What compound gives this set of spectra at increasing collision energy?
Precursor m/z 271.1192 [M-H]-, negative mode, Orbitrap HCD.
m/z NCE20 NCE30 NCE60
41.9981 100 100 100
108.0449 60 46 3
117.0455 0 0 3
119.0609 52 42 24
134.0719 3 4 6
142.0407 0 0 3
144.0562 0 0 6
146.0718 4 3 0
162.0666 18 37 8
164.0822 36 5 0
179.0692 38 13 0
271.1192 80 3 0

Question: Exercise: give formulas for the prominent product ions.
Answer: 179.0692 C8H9N3O2-, 164.0822 C8H10N3O-, 162.0666 C8H8N3O-, 119.0609 C7H7N2-, 108.0449 C6H6NO-, 41.9981 CNO-
Question: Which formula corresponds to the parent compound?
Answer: C14H16N4O2
Question: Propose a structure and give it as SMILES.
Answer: C1(C(=O)NOCc2cccnc2)CCCc2cn[nH]c21
